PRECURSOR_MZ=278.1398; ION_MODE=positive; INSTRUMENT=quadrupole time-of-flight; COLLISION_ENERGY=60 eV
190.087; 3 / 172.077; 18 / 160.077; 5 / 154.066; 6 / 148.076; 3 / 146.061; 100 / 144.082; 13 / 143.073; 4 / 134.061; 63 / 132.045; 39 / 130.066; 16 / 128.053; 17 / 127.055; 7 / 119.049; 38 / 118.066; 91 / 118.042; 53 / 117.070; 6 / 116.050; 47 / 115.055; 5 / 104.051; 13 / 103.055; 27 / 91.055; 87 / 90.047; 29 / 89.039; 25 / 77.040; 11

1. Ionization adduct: [M+H]+
2. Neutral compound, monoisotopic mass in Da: 277.1314
3. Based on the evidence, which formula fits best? C15H19NO4
4. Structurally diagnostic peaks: 91.055 = benzyl/tropylium
5. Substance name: propan-2-yl 2-hydroxy-2-methyl-3-(1-oxo-2,3-dihydro-1H-isoindol-2-yl)propanoate
6. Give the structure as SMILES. c1cccc2c1C(=O)N(CC(C)(O)C(=O)OC(C)C)C2
